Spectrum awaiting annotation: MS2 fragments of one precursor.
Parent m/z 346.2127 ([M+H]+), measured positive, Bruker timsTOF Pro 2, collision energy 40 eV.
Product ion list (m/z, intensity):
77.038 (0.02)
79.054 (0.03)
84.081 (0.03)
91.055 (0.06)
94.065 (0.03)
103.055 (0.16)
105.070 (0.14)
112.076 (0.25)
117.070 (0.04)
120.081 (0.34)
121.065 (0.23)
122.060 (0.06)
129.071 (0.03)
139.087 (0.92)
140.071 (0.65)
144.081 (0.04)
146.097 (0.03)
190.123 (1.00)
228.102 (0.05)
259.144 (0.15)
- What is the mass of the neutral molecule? 345.2052
- Identify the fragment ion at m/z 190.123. C12H16NO+
- Precursor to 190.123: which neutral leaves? C7H12N2O2
- Are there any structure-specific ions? 91.055 = benzyl/tropylium
- What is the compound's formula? C19H27N3O3
- What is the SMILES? CN1CCC(C(=O)NC(CN2CCOCC2)c2ccccc2)CC1=O
